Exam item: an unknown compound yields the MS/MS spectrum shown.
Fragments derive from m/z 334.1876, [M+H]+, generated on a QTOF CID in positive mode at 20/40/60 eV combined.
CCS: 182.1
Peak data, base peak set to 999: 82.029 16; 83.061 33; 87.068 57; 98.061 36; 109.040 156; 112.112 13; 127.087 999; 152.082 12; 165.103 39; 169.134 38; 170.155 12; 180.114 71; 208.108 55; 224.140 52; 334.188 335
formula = C16H23N5O3
name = N-[1-(3-cyclopropyl-1,2,4-oxadiazol-5-yl)-2-methylpropyl]-5-[(dimethylamino)methyl]-1,2-oxazole-3-carboxamide
smiles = CC(C)C(NC(=O)c1cc(CN(C)C)on1)c1nc(C2CC2)no1
